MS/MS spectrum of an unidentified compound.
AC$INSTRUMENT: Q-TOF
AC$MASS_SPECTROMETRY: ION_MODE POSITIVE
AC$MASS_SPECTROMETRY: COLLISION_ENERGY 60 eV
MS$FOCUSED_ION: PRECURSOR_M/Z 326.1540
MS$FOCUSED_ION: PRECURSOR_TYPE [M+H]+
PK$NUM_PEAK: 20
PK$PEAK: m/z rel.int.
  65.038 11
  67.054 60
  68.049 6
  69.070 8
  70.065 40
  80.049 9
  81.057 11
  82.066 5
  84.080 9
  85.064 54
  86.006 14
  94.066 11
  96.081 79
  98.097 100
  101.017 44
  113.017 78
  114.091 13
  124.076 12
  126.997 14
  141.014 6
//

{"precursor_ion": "C15H24N3O3S+", "formula": "C15H23N3O3S", "groups": "amide; tertiary amine; piperidine; thiazole", "smiles": "O=C(CN1CCC(OCC2CCCO2)CC1)Nc1nccs1"}
